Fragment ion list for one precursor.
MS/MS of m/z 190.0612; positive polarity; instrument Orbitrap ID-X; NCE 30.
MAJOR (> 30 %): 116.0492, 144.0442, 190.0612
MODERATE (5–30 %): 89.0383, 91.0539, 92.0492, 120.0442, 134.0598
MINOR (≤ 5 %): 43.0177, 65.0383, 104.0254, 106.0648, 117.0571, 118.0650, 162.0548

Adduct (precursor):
[M+H]+
Molecular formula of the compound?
C9H7N3O2
Write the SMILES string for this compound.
c1(C(=O)O)ccccc1-n1ccnn1
Any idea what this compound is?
2-(1H-1,2,3-TRIAZOL-1-YL)BENZOIC ACID
